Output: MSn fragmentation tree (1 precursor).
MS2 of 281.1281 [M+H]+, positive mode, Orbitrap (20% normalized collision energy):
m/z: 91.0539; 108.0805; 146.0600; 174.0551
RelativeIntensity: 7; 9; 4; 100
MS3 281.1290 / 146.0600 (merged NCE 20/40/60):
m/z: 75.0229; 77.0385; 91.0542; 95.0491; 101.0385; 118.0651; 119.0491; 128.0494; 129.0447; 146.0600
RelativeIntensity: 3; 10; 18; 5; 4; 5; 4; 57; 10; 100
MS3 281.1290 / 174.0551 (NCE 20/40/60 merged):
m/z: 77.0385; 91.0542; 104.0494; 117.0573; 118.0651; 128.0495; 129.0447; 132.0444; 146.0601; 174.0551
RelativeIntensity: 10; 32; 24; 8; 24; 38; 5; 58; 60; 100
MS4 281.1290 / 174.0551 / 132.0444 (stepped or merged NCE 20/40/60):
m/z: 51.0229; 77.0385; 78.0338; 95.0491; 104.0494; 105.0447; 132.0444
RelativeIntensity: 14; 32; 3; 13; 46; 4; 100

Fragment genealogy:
C17H17N2O2+, minus C8H9NO gives C9H8NO+
C17H17N2O2+, minus C7H9N gives C10H8NO2+, minus C2H2O gives C8H6NO+
- Elemental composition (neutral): C17H16N2O2
- Structural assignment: O=C(O)C(NCc1ccccc1)c1c[nH]c2ccccc12
